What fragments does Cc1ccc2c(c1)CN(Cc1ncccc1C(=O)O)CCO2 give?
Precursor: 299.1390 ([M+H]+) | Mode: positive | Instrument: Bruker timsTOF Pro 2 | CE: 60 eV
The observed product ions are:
150.055:30[C8H8NO2+] 136.040:59[C7H6NO2+] 120.045:24[C7H6NO+] 108.045:100[C6H6NO+] 93.058:39[C6H7N+] 92.050:91[C6H6N+] 80.050:92[C5H6N+] 78.035:31[C5H4N+]
CCS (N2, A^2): 168.4
